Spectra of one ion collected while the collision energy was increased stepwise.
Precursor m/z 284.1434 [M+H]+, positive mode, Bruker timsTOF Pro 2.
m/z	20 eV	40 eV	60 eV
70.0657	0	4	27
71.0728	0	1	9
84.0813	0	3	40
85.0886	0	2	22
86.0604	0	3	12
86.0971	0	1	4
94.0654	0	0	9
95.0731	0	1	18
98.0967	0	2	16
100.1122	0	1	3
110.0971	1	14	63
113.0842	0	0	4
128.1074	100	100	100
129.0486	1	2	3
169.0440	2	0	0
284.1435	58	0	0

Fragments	128.1074 C7H14NO+, 110.0971 C7H12N+, 98.0967 C6H12N+, 95.0731 C6H9N+, 86.0604 C4H8NO+, 85.0886 C5H11N+, 84.0813 C5H10N+, 70.0657 C4H8N+
Formula	C13H21N3O2S
Smiles	Cc1nc(NC(=O)CN2CC(C)OC(C)C2)sc1C
